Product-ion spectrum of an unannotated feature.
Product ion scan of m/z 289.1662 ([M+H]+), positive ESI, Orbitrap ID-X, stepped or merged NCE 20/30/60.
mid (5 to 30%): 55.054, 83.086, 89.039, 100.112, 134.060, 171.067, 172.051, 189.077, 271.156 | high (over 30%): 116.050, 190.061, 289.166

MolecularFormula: C15H20N4O2. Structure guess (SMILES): CCC(C)C(CO)NC(=O)c1cc(-c2ccccn2)n[nH]1.
